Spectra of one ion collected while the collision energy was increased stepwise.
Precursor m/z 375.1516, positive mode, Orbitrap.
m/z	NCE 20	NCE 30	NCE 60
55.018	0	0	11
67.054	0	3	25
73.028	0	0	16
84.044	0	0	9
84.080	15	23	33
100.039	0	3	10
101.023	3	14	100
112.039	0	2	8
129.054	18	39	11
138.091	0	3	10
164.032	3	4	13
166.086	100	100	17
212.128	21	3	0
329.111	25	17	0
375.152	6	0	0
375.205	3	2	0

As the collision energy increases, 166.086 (C9H12NO2+) gives way to 101.023 (C4H5O3+) as the dominant ion.
Adduct: [M+H]+
Formula: C17H21F3N2O4
Smiles: CCOC(=O)CCC(=O)N1CCC(Oc2ccc(C(F)(F)F)cn2)CC1
